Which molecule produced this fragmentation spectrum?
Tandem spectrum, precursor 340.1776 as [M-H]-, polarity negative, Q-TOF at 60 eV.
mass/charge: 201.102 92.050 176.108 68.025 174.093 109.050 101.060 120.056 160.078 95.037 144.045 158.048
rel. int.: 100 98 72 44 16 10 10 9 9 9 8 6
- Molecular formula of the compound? C18H23N5O2
- Assigned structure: c1(NC(=O)C(C)(C)C)ccccc1C(=O)NC1CCCn2ncnc21
